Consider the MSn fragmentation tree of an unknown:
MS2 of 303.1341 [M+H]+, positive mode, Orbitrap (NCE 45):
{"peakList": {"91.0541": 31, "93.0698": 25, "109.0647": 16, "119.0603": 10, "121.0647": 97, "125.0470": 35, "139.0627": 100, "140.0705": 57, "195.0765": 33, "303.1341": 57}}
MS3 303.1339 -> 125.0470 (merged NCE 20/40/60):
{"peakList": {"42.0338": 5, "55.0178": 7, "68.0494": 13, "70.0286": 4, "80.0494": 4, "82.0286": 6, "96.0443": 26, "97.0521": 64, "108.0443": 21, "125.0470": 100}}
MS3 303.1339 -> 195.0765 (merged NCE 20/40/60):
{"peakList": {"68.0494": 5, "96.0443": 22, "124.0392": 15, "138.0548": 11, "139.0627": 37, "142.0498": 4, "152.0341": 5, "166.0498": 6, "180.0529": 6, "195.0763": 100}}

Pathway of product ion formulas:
C16H19N2O4+ -(C10H12NO2)-> C6H7NO2+
C16H19N2O4+ -(C7H8O)-> C9H11N2O3+
{"formula": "C16H18N2O4", "smiles": "COc1ccccc1CNC(=O)c1cc(=O)c(OC)cn1C"}
